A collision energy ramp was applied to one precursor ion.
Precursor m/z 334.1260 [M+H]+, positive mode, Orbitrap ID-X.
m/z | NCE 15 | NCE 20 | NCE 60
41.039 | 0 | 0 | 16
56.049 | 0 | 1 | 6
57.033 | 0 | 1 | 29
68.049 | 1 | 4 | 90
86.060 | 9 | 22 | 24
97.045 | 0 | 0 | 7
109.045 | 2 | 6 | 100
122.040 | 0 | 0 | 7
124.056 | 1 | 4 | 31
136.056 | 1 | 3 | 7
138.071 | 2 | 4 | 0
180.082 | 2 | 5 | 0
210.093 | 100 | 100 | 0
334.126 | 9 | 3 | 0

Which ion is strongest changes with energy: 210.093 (C11H13FNO2+) at the low end, 109.045 (C7H6F+) at the high end.
Q: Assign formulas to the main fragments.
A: 210.093 C11H13FNO2+, 124.056 C7H7FN+, 109.045 C7H6F+, 86.060 C4H8NO+, 68.049 C4H6N+, 57.033 C3H5O+, 41.039 C3H5+
Q: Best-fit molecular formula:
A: C18H17F2NO3
Q: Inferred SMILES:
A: OCC12COC(c3ccc(F)cc3)N1C(c1ccc(F)cc1)OC2
